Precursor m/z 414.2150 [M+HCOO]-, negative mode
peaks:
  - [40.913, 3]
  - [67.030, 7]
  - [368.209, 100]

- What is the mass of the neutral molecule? 369.2165
- Formulas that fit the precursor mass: C20H27N5O2 (+0.9 ppm), C12H31N7O4S (+2.6 ppm), C15H28ClN9 (+3.2 ppm), C18H32N3O3P (-3.6 ppm); 17 CHNOPSFCl formulas within 5 ppm
- Neutral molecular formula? C20H27N5O2
- What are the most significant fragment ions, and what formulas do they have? 368.209 C20H26N5O2-; 67.030 C3H3N2-
- Substructures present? amide, pyridine, imidazole
- Annotation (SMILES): CC(CC(=O)NCc1cccnc1-n1ccnc1)NC(=O)C1CCCCC1
- Instrument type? Orbitrap ID-X
- Collision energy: NCE 20
